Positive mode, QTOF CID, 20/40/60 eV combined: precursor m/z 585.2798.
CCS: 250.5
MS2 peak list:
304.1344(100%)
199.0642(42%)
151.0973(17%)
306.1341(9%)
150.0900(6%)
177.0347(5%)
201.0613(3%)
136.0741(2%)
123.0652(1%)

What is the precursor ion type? [2M+Na]+
Formula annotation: C15H23NO2S
Can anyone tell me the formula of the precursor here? C30H46N2NaO4S2+
So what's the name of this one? N-tert-butyl-2-[(3-methylphenyl)methanesulfinyl]propanamide
Predicted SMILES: Cc1cccc(CS(=O)C(C)C(=O)NC(C)(C)C)c1
